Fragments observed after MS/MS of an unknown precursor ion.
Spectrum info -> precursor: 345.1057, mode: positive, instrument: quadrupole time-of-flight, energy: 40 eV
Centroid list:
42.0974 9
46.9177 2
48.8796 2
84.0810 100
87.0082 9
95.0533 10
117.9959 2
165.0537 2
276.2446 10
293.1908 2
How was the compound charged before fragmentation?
[M+NH4]+
Molecular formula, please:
C13H17N3O3S2
Structural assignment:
Cc1ccsc1-c1noc(C2CCCCN2S(C)(=O)=O)n1
